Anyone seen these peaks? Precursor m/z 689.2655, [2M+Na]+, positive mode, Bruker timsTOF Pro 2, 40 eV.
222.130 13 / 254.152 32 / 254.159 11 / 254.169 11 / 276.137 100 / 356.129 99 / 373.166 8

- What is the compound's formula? C18H23NO3S
- What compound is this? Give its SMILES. COC(CNc1ccccc1CS(C)(=O)=O)Cc1ccccc1
